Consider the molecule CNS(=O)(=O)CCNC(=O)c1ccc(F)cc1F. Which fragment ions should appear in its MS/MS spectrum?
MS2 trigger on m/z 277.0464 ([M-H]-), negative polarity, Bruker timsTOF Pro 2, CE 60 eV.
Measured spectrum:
63.963,87
64.970,60
73.008,17
75.987,9
78.986,20
92.989,34
93.014,100
93.996,35
Collision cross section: 155.8
